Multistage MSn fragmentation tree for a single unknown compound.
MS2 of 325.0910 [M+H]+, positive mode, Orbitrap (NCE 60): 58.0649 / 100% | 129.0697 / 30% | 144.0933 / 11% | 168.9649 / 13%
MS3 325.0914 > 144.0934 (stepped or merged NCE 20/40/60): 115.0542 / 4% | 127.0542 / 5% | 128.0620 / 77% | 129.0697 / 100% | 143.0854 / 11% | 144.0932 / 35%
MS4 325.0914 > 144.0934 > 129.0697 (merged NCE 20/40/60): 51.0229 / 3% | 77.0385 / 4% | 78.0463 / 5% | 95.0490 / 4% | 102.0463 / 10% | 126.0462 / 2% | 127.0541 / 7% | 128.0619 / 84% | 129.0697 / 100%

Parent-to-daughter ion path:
C15H22BrN2O+ -(C4H10BrN2O)-> C11H12+ -(CH3)-> C10H9+
formula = C15H21BrN2O
smiles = CC(C)(N)C(=O)NCC1(Cc2cccc(Br)c2)CC1
